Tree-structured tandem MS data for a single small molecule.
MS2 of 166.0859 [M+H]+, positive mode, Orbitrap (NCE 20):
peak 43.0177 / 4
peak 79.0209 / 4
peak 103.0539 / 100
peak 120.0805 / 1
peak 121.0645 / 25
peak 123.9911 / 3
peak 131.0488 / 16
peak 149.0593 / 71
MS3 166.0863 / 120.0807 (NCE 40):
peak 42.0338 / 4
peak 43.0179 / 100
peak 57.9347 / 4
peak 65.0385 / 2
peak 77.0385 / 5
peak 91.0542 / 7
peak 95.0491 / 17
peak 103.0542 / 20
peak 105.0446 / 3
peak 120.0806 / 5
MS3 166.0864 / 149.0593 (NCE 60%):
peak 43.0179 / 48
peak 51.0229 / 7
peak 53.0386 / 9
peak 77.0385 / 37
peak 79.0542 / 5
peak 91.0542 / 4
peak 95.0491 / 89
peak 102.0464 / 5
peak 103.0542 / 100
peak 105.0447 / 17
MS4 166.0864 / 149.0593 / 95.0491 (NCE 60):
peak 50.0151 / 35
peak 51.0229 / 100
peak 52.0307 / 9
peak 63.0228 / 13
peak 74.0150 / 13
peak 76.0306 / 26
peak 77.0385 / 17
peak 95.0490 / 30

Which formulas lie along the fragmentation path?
C9H12NO2+, minus CH2O2 gives C8H10N+
C9H12NO2+, minus H3N gives C9H9O2+, minus C3H2O gives C6H7O+
{"formula": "C9H11NO2", "smiles": "CC(N)(C(=O)O)c1ccccc1"}
